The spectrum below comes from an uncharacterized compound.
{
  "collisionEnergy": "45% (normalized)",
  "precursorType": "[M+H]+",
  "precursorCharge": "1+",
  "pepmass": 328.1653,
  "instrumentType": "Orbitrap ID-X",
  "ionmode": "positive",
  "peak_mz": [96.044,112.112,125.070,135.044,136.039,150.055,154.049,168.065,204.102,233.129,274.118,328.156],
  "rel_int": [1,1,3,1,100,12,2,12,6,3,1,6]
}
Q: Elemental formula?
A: C18H21N3O3
Q: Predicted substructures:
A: amide; methoxy; pyridine; piperidine
Q: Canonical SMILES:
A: COc1ncccc1C(=O)N1CCCC(COc2ccncc2)C1
